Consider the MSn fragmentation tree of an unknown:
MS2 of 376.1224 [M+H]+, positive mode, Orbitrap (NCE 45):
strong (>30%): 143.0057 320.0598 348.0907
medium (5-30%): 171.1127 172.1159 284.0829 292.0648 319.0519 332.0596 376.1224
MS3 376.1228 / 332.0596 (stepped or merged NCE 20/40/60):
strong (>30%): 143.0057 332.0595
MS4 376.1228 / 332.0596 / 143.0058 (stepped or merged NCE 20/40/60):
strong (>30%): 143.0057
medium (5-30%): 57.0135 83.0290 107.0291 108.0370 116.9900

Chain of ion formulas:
C19H20ClFN3O2+, minus C3H8 gives C16H12ClFN3O2+, minus C9H7N3O2 gives C7H5ClF+
What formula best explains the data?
C19H19ClFN3O2
Candidate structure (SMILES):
CCOc1cc2ncnc(NCc3c(F)cccc3Cl)c2cc1OCC
What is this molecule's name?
N-(2-chloro-6-fluorobenzyl)-6,7-diethoxyquinazolin-4-amine
